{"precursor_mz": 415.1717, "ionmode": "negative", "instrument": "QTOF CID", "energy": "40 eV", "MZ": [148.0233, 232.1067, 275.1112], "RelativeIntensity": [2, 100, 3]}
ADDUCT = [M+HCOO]-
FORMULA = C16H21F3N6O
SMILES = Cc1n[nH]cc1CNC(=O)N(C)CC1CCc2nc(C(F)(F)F)cn2C1
